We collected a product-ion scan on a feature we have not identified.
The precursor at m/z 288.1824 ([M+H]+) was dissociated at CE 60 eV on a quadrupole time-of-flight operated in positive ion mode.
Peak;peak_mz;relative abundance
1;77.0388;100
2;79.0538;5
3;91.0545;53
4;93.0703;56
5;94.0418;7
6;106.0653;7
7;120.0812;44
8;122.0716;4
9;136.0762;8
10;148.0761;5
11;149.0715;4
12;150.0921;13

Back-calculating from [M+H]+, 288.1824 - 1.0073 yields a neutral mass of 287.1751 Da.
10 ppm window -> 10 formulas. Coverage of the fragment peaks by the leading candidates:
C15H21N5O +1.8 ppm, 100%
C12H22FN5O2 -2.2 ppm, 97%
C13H26N3O2P -4.0 ppm, 97%
C12H25N5OS -10.0 ppm, 97%
Note: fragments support C15H21N5O best. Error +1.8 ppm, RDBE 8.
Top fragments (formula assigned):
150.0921 C9H12NO+, loss of C6H10N4
148.0761 C9H10NO+, loss of C6H12N4
136.0762 C8H10NO+, loss of C7H12N4
120.0812 C8H10N+, loss of C7H12N4O
106.0653 C7H8N+, loss of C8H14N4O
94.0418 C4H4N3+, loss of C11H18N2O
91.0545 C7H7+, loss of C8H15N5O
Candidate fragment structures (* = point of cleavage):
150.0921 *Cc1ncc(C)c(OC)c1C
148.0761 *Cc1ncc(C)c(OC)c1C
136.0762 *c1ncc(C)c(OC)c1C
120.0812 *Cc1ncc(C)c(*)c1C
Candidate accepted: COc1c(C)cnc(CNC2CCc3ncnn3C2)c1C, C15H21N5O.
